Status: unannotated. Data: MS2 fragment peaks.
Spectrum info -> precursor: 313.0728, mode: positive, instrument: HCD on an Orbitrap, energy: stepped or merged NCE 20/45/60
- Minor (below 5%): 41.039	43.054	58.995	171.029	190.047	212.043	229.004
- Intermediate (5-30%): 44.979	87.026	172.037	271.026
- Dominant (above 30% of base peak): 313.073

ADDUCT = [M+H]+
NEUTRAL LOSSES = C3H6 (propene) to 271.026
FORMULA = C13H11F3N4S
GROUPS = benzene ring; trifluoromethyl
SMILES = CCCc1nn2c(-c3cccc(C(F)(F)F)c3)nnc2s1
